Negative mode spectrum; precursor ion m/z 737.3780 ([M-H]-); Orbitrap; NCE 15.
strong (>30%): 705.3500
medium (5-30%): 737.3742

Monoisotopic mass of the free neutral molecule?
738.3853
Which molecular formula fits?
C40H50N8O6
Ion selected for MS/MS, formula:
C40H49N8O6-
For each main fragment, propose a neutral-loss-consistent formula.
705.3500 C39H45N8O5-
What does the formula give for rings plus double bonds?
20
Identify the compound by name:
Daclatasvir
Inferred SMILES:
COC(=O)NC(C(=O)N1CCCC1c1ncc(-c2ccc(-c3ccc(-c4cnc(C5CCCN5C(=O)C(NC(=O)OC)C(C)C)[nH]4)cc3)cc2)[nH]1)C(C)C
